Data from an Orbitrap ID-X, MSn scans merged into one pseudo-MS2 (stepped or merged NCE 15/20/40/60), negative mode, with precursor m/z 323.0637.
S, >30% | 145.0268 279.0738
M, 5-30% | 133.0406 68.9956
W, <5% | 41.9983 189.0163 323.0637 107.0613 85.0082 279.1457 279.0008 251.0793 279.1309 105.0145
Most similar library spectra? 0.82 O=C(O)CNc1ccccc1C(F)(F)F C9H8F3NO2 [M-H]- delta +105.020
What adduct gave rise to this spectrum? [M-H]-
Formula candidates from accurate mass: C23H13Cl (+1.2 ppm), C13H16N4O2S2 (-1.5 ppm), C11H10F2N8S (-2.3 ppm), C15H11F3N2O3 (-3.7 ppm), C13H10F6N2O (+3.8 ppm); 46 CHNOPSFCl formulas within 5 ppm
What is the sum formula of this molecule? C15H11F3N2O3
Precursor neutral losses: CO2 (carbon dioxide) to 279.0738
Can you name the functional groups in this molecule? carboxylic acid; amide; benzene ring; pyridine; trifluoromethyl
Structure, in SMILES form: Cc1cccc(NC(=O)c2ccc(C(F)(F)F)cc2C(=O)O)n1
Proper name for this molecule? 2-((6-Methylpyridin-2-yl)carbamoyl)-5-(trifluoromethyl)benzoic acid
